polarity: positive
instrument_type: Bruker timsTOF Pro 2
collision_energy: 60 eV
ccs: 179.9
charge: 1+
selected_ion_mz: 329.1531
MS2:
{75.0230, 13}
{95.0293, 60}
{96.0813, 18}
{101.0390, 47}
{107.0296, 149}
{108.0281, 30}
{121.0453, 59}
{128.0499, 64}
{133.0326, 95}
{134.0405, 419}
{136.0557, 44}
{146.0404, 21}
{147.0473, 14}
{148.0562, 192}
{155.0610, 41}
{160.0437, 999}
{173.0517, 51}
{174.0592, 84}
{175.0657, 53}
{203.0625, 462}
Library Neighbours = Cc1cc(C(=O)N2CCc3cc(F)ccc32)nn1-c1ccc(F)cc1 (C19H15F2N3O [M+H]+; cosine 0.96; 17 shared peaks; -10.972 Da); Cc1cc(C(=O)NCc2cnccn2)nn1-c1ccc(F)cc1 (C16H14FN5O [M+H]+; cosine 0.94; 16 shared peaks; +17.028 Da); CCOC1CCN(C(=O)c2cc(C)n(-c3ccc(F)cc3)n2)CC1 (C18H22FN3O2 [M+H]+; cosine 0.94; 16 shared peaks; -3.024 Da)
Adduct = [M+H]+
Formula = C16H17FN6O
Fragments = 203.0625 C11H8FN2O+; 175.0657 C10H8FN2+; 174.0592 C10H7FN2+; 173.0517 C10H6FN2+; 160.0437 C9H5FN2+; 95.0293 C6H4F+
Smiles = n1cn(C)c(CN(C)C(=O)c2cc(C)n(-c3ccc(F)cc3)n2)n1
